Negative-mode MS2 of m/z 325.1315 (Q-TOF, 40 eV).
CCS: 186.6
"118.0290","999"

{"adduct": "[M-H]-", "neutral_mass": "326.1379", "formula": "C17H18N4O3", "smiles": "C1(c2ccnn2C)OCCC1NC(=O)COc1ccccc1C#N"}
